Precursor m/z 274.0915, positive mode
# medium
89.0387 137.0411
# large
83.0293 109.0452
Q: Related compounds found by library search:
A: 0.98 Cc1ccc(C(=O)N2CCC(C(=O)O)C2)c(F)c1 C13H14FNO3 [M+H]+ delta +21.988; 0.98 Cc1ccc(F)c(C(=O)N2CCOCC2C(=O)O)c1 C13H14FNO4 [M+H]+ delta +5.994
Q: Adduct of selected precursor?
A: [M+H]+
Q: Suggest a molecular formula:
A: C12H16FNO3S
Q: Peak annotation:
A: 109.0452 C7H6F+, 89.0387 C7H5+
Q: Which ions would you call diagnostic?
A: 109.0452 = fluorobenzyl
Q: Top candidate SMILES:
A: C(C)S(=O)(=O)CCNC(=O)c1cc(C)ccc1F
Q: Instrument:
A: Bruker timsTOF Pro 2
Q: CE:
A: 60 eV
Q: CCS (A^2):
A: 156.6
